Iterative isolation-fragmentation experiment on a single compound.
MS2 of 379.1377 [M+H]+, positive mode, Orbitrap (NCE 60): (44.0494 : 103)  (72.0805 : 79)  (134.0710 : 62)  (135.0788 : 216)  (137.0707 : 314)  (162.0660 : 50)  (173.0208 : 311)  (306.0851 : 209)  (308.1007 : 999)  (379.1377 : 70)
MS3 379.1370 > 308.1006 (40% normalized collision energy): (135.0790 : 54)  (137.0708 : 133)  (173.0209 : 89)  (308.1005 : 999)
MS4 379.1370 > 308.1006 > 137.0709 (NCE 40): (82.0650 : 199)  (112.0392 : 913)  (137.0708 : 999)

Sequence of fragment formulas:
C18H18F3N4O2+ -(C3H5NO)-> C15H13F3N3O+
Q: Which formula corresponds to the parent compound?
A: C18H17F3N4O2
Q: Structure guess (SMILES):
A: CCN1CCN(c2ccc(NC(=O)c3ccc(C(F)(F)F)cc3)cn2)C1=O
